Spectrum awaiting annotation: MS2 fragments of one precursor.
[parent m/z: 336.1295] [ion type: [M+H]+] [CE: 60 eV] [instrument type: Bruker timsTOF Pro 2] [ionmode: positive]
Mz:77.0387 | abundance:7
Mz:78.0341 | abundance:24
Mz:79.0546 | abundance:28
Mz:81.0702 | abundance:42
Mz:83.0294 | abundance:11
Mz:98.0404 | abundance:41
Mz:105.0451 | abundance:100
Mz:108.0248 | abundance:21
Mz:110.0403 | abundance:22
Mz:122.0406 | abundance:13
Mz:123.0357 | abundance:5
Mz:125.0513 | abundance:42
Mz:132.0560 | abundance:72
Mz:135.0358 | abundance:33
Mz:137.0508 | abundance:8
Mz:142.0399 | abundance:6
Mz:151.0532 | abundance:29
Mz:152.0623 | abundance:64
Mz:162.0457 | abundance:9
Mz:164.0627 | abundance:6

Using [M+H]+, the arithmetic 336.1295 - 1.0073 gives 335.1222 Da for M.
Of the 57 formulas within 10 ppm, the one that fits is C15H18FN5OS (+1.8 ppm, RDBE 9).
Fragment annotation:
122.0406 C7H5FN+, loss of C8H14N4OS
110.0403 C6H5FN+, loss of C9H14N4OS
108.0248 C6H3FN+, loss of C9H16N4OS
81.0702 C6H9+, loss of C9H10FN5OS
77.0387 C6H5+, loss of C9H14FN5OS; phenyl
Explained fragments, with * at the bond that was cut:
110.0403 *Nc1cc(*)ccc1F
108.0248 *Nc1cc(*)ccc1F
81.0702 *CC1CCCC1
The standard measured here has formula C15H18FN5OS and structure O=C(CSCC1CCCC1)Nc1cc(-n2cnnn2)ccc1F.
